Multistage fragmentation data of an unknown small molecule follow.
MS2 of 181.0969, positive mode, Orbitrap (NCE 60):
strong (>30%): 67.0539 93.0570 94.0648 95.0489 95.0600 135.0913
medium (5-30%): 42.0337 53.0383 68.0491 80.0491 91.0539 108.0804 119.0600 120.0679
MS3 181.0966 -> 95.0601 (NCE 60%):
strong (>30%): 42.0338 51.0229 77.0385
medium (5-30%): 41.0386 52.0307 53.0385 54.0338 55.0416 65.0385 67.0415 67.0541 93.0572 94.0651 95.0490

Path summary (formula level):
C9H13N2O2+ -(C4H6O2)-> C5H7N2+
Adduct: [M+H]+
Formula: C9H12N2O2
Name: 1-methyl-4,5,6,7-tetrahydro-1H-indazole-6-carboxylic acid
Smiles: Cn1ncc2c1CC(C(=O)O)CC2
